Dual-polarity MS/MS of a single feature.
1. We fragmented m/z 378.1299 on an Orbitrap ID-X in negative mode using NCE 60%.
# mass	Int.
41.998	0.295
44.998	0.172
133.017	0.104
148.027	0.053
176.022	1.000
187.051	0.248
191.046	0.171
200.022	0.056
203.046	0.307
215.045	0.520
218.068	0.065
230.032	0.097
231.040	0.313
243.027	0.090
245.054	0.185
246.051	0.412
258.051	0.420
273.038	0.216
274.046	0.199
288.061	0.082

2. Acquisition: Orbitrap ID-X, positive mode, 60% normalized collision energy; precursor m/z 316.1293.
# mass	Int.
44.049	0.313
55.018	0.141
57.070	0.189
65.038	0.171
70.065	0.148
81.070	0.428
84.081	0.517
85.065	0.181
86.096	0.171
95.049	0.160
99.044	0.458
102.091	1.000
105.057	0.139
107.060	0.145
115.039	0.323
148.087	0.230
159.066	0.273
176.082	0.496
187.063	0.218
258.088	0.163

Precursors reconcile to 333.1317 from 378.1299 as [M+HCOO]-, 333.1326 from 316.1293 as [M+H-H2O]+.
{"formula": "C16H19N3O5", "fragments": "from the [M+H-H2O]+ precursor, 176.082 C9H10N3O+; 102.091 C5H12NO+; 99.044 C5H7O2+; 84.081 C5H10N+; 44.049 C2H6N+", "smiles": "COC1=Cc2c(nc3n(c2=O)C(C)C(=O)NC3(O)C(C)C)OC=C1"}
